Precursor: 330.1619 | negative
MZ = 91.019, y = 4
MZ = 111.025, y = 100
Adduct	[M-H]-
Formula	C18H22FN3O2
Precursor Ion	C18H21FN3O2-
Groups	amide; alcohol; benzene ring; pyrrolidine; pyrazole
Smiles	CC(C)n1ccc(C(=O)N2CC(c3ccccc3)C(F)(CO)C2)n1
Name	{3-fluoro-4-phenyl-1-[1-(propan-2-yl)-1H-pyrazole-3-carbonyl]pyrrolidin-3-yl}methanol
Instrument	Bruker timsTOF Pro 2
Collision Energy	20/40/60 eV combined
Ccs	183.6
